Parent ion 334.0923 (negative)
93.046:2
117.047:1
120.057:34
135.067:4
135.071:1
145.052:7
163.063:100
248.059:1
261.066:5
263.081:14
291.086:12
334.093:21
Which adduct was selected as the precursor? [M-H]-
What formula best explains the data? C15H12F3N5O
Structure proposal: FC(F)(F)c1cccc(-c2noc(C3CCCc4[nH]nnc43)n2)c1
Known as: 4-{3-[3-(trifluoromethyl)phenyl]-1,2,4-oxadiazol-5-yl}-4,5,6,7-tetrahydro-1H-1,2,3-benzotriazole
Which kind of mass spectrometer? Bruker timsTOF Pro 2
Which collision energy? 20/40/60 eV combined
CCS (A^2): 174.9
